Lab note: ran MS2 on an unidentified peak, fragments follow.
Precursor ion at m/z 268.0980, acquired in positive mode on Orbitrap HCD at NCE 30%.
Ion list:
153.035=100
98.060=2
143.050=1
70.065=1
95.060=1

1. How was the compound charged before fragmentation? [M+H]+
2. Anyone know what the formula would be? C13H14FNO4
3. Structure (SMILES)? COc1cc(C(=O)N2CCC(C(=O)O)C2)ccc1F
